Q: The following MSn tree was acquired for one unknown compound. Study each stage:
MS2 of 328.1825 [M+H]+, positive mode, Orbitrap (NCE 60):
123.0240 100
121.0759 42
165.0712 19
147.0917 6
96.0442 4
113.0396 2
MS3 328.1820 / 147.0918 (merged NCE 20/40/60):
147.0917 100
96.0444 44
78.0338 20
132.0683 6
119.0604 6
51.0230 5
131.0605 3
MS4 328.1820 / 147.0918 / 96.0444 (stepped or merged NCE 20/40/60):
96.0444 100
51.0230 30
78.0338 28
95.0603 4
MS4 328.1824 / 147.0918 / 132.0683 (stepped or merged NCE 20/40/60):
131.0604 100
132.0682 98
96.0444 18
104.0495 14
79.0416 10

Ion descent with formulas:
C19H23FN3O+, minus C10H12FNO gives C9H11N2+, minus CH3 gives C8H8N2+
What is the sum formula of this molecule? C19H22FN3O
Which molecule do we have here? Azaperone
Structure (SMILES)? O=C(CCCN1CCN(c2ccccn2)CC1)c1ccc(F)cc1
